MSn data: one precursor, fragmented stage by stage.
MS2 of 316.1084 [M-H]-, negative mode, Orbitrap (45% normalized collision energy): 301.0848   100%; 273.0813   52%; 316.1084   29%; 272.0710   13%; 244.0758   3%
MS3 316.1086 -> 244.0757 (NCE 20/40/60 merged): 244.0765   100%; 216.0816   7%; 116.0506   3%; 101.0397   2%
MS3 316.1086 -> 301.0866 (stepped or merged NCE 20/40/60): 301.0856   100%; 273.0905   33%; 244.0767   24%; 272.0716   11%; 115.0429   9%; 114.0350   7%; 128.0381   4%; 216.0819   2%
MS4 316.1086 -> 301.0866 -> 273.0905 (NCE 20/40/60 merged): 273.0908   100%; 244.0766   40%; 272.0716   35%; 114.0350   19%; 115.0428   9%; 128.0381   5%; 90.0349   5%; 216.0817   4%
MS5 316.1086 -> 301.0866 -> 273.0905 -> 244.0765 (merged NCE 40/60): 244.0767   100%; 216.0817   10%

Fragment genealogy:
C19H14N3O2- -(CH3)-> C18H11N3O2- -(CO)-> C17H11N3O- -(HN2)-> C17H10NO-
Empirical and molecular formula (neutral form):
C19H15N3O2
Output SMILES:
COc1cccc(-c2cc3nc(-c4ccccc4)cc(=O)n3[nH]2)c1
